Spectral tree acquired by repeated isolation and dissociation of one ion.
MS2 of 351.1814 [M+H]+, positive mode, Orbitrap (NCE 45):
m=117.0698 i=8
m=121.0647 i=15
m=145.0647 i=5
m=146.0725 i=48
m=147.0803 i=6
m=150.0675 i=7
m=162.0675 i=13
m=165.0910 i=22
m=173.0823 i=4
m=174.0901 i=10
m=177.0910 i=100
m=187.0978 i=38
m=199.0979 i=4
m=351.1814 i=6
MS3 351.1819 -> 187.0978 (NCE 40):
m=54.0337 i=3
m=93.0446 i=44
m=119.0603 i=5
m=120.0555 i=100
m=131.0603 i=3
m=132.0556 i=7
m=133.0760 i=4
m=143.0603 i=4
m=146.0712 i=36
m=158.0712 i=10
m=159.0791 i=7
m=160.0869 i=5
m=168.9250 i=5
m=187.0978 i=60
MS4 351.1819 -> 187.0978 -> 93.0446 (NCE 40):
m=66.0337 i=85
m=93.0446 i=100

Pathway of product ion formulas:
C20H23N4O2+ -(C10H12O2)-> C10H11N4+
What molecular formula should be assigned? C20H22N4O2. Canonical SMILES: COc1cc2c(cc1OC)CN(c1nccn3nc(C4CC4)cc13)CC2. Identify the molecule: 2-{2-cyclopropylpyrazolo[1,5-a]pyrazin-4-yl}-6,7-dimethoxy-1,2,3,4-tetrahydroisoquinoline.
